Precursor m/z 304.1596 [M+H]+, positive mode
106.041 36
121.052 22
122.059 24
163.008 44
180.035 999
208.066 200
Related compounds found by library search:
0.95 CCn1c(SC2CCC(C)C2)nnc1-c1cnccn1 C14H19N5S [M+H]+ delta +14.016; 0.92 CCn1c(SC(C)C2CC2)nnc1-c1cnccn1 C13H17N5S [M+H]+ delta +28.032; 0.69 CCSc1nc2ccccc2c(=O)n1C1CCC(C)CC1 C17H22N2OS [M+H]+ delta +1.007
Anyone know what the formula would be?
C15H21N5S
Fragment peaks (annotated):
208.066 C8H10N5S+, 180.035 C6H6N5S+, 163.008 C6H3N4S+
Ring/double-bond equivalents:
8
SMILES:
CCn1c(SC2CCC(C)(C)C2)nnc1-c1cnccn1
Instrument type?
Bruker timsTOF Pro 2
Collision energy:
40 eV
Collision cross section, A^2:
174.3
